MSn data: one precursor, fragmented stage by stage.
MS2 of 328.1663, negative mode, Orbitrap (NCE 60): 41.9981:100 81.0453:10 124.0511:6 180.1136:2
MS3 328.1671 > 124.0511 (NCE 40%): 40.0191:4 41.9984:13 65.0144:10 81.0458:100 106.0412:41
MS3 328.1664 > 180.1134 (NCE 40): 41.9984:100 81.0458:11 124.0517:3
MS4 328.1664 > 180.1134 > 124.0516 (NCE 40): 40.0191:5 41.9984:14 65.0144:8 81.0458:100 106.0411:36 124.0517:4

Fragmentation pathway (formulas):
C18H22N3O3- -(C13H16O2)-> C5H6N3O-
C18H22N3O3- -(C9H8O2)-> C9H14N3O- -(C4H8)-> C5H6N3O-
- Which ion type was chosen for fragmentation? [M-H]-
- Which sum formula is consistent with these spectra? C18H23N3O3
- What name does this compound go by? 3-[(1-tert-butyl-5-methyl-1H-pyrazol-4-yl)formamido]-2-phenylpropanoic acid
- Suggested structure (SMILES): Cc1c(C(=O)NCC(C(=O)O)c2ccccc2)cnn1C(C)(C)C
